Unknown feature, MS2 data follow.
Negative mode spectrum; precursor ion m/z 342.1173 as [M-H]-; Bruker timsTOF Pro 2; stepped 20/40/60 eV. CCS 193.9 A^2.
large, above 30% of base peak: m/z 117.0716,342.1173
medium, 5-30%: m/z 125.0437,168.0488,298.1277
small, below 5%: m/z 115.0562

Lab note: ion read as [M-H]-, so M = 342.1173 + 1.0073 = 343.1246 Da.
Elemental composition C19H21NO3S (+1.1 ppm, RDBE 10), picked from 63 formulas within 10 ppm.
Peak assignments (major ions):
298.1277 C18H20NOS-, loss of carbon dioxide (CO2)
168.0488 C8H10NOS-, loss of C11H10O2
125.0437 C7H9S-, loss of C12H11NO3
117.0716 C9H9-, loss of C10H11NO3S
115.0562 C9H7-, loss of C10H13NO3S
Suggested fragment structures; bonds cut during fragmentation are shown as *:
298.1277 *C1CN(C(=O)c2cc(C)c(CC)s2)CC1c1ccccc1
168.0488 *N(*)C(=O)c1cc(C)c(CC)s1
125.0437 *c1cc(C)c(CC)s1
Correct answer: c1ccccc1C1CN(C(=O)c2cc(C)c(CC)s2)CC1C(=O)O with formula C19H21NO3S
